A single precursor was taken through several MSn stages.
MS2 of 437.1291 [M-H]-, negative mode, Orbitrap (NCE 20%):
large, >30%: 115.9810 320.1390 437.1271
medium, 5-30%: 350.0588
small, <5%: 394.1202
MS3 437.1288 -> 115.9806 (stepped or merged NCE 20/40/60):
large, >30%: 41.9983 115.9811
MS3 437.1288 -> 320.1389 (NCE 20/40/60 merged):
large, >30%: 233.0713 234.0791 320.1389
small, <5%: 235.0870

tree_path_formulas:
C22H21N4O4S- -(C19H19N3O2)-> C3H2NO2S-
C22H21N4O4S- -(C3H3NO2S)-> C19H18N3O2-
Chemical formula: C22H22N4O4S. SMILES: O=C1Nc2ccc(CN3C(=O)CSC3=O)cc2C1=Cc1cc(CN2CCOCC2)c[nH]1.
